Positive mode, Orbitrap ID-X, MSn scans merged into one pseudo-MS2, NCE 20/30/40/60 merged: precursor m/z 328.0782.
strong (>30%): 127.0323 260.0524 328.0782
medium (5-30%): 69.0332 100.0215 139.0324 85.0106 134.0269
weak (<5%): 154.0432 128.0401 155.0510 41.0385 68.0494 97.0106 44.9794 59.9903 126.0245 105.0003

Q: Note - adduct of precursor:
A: [M+H]+
Q: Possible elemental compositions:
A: C13H17N3O3S2 (-0.6 ppm), C15H16Cl2FN3 (+1.2 ppm), C11H11F2N7OS (-1.4 ppm), C13H12ClF2N5O (+3.3 ppm); 38 CHNOPSFCl formulas within 5 ppm
Q: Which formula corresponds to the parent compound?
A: C13H17N3O3S2
Q: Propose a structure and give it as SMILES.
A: O=C(Nc1nc2c(s1)CN(S(=O)(=O)C1CC1)CC2)C1CC1
Q: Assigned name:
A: N-[5-(cyclopropanesulfonyl)-4H,5H,6H,7H-[1,3]thiazolo[5,4-c]pyridin-2-yl]cyclopropanecarboxamide
